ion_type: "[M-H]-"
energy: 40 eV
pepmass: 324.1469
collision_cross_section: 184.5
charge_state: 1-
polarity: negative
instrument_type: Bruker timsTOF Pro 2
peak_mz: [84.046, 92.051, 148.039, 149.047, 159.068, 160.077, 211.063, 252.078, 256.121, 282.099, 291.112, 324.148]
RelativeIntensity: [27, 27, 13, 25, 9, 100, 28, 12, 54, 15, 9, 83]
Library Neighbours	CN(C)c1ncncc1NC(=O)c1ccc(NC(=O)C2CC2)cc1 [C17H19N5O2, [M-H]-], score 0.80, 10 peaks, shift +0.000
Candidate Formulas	C9H21ClFN9O (0.0 ppm), C17H19N5O2 (+0.9 ppm), C16H23NO6 (+5.0 ppm), C11H21F2N5O4 (-6.1 ppm); 30 CHNOPSFCl formulas within 10 ppm
Formula	C17H19N5O2
Fragments	282.099 C14H12N5O2-; 256.121 C13H14N5O-; 211.063 C11H7N4O-; 160.077 C10H10NO-; 149.047 C6H5N4O-; 148.039 C8H6NO2-; 92.051 C6H6N-; 84.046 C4H6NO-
Groups	amide; benzene ring; pyrimidine
Name	3-cyclopropaneamido-N-[4-(dimethylamino)pyrimidin-5-yl]benzamide
Smiles	c1(N(C)C)ncncc1NC(=O)c1cccc(NC(=O)C2CC2)c1
